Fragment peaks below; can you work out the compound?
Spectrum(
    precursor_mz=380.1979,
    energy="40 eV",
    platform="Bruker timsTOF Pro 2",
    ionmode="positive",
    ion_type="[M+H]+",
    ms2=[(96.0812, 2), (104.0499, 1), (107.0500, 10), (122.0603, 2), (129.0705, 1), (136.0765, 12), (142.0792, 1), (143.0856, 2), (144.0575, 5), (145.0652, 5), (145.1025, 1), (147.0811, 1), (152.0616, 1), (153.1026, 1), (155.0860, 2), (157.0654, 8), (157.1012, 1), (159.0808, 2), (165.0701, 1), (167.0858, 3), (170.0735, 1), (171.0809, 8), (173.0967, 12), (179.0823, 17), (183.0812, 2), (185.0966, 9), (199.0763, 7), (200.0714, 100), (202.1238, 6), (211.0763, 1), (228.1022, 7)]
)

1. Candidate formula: C22H25N3O3
2. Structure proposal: COc1ncccc1CCNC(=O)N1CCC2(C=Cc3ccccc3O2)CC1
3. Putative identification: N-[2-(2-methoxypyridin-3-yl)ethyl]spiro[chromene-2,4'-piperidine]-1'-carboxamide
